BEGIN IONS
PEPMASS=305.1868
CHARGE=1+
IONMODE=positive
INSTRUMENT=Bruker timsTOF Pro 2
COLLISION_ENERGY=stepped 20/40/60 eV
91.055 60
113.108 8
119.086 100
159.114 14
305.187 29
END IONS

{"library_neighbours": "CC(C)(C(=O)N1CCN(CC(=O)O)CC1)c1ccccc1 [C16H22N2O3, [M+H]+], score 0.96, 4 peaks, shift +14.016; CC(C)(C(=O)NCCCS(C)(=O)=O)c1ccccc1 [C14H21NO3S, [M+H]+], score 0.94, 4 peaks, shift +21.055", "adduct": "[M+H]+", "neutral_mass": "304.1787", "candidate_formulas": "C17H24N2O3 (+2.7 ppm), C11H25N6O2P (+6.1 ppm), C14H28N2O3S (-8.4 ppm), C17H27ClF2 (+8.5 ppm); 16 CHNOPSFCl formulas within 10 ppm", "formula": "C17H24N2O3", "precursor_ion": "C17H25N2O3+", "smiles": "CC(C(=O)O)N1CCN(C(=O)C(C)(C)c2ccccc2)CC1"}
